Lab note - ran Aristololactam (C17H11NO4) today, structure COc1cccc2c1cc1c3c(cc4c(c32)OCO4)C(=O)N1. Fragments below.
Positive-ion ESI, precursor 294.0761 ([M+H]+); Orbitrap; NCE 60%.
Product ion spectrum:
mass | rel. int.
----- | -----
167.0727 | 29
193.0522 | 32
195.0675 | 32
221.0471 | 61
223.0624 | 45
251.0574 | 720
279.0527 | 999
294.0762 | 60
